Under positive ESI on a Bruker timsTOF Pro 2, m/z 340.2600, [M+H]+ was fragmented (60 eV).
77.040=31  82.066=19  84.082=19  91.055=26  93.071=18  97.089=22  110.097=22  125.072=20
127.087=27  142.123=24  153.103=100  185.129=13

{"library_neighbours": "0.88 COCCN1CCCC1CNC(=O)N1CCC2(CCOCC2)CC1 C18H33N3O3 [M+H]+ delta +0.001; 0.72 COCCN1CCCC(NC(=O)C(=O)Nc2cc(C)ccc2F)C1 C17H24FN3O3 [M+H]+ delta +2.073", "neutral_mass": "339.2522", "formula": "C18H33N3O3", "fragments": "153.103 C8H13N2O+; 142.123 C8H16NO+; 127.087 C6H11N2O+; 91.055 C7H7+; 77.040 C6H5+", "smiles": "C1CCC(CNC(=O)N2CCC3(CC(OCC)C3)C2)N1CCOC"}
